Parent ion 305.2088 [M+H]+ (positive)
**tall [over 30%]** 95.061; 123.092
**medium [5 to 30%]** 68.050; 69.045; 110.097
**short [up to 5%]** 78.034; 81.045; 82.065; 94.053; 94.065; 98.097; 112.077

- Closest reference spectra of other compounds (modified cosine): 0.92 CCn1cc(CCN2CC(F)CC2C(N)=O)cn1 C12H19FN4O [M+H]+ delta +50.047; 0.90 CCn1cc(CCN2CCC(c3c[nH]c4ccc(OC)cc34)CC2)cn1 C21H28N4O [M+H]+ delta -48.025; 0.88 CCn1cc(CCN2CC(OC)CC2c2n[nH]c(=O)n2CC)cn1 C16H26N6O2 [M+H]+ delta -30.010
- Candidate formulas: C15H24N6O (+1.2 ppm), C12H25FN6O2 (-2.6 ppm), C15H32N2S2 (+2.7 ppm), C20H26F2 (+4.2 ppm), C13H29N4O2P (-4.2 ppm); 13 CHNOPSFCl formulas within 10 ppm
- Which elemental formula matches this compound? C15H24N6O
- Elemental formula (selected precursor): C15H25N6O+
- Note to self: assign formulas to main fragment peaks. 123.092 C7H11N2+, 110.097 C7H12N+, 95.061 C5H7N2+, 69.045 C3H5N2+, 68.050 C4H6N+
- Suggested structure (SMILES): CCn1cc(CCN2CCCC(O)(Cn3ccnn3)C2)cn1
- Instrument: Bruker timsTOF Pro 2
- Which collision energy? 60 eV
- CCS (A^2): 168.2
